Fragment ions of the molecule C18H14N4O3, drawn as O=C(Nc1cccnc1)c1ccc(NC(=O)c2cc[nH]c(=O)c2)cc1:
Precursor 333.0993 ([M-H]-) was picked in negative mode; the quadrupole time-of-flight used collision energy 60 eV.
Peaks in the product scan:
30-100%	118.0305, 94.0302
5-30%	238.0621, 212.0585, 119.0252, 93.0461, 66.0348
0-5%	195.0565, 170.0620, 169.0540, 168.0461, 132.0462, 75.0248
